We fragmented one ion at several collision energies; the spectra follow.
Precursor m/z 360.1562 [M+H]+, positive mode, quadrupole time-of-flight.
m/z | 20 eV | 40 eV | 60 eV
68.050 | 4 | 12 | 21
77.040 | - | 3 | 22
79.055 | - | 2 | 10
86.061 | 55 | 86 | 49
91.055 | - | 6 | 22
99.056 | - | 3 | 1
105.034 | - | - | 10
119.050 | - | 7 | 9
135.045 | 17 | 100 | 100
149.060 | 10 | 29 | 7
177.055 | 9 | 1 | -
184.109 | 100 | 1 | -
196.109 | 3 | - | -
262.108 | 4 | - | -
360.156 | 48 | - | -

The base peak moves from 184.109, C8H14N3O2+, at the lowest energy to 135.045, C8H7O2+, at the highest.
Q: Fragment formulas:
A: 184.109 C8H14N3O2+, 149.060 C9H9O2+, 135.045 C8H7O2+, 91.055 C7H7+, 86.061 C4H8NO+, 77.040 C6H5+, 68.050 C4H6N+
Q: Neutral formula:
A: C18H21N3O5
Q: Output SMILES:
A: c1ccc2c(c1CCC(=O)N1CC(O)CC1c1nc(CC)no1)OCO2
